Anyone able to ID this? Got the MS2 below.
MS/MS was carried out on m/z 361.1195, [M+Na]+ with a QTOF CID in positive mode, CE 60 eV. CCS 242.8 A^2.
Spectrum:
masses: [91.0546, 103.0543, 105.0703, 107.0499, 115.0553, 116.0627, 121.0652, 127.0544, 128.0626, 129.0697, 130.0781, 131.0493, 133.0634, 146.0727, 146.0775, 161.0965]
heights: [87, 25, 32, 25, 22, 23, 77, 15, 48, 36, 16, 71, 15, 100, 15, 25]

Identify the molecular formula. C16H22N2O4S. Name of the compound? N-[cyclopropyl(4-methoxyphenyl)methyl]-2-(1,1-dioxo-1lambda6,2-thiazolidin-2-yl)acetamide. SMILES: COc1ccc(C(NC(=O)CN2CCCS2(=O)=O)C2CC2)cc1.
